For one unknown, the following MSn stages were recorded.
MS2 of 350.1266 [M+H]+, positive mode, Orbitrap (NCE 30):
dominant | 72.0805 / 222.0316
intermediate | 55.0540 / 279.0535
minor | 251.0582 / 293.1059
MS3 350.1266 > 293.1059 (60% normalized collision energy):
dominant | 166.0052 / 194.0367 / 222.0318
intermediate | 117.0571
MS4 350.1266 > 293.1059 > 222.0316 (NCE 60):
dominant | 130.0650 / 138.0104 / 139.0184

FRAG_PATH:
C17H21ClN3O3+ -(C2H3NO)-> C15H18ClN2O2+ -(C4H9N)-> C11H9ClNO2+
- Give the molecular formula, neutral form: C17H20ClN3O3
- Annotated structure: CC1(C)CNC(=O)CN1C(=O)c1cc(N2CCCC2=O)ccc1Cl
